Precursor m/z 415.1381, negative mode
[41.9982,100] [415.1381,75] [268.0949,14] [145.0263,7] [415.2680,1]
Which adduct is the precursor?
[M-H]-
Monoisotopic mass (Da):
416.1460
Q: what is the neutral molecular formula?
C21H19F3N4O2
Fragment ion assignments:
268.0949 C14H13F3NO-, 41.9982 CNO-
Deduced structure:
O=C(NC1(c2nc(-c3ccncc3)no2)CCCCC1)c1ccc(C(F)(F)F)cc1
Instrument:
Orbitrap ID-X
Which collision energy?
stepped or merged NCE 20/30/60
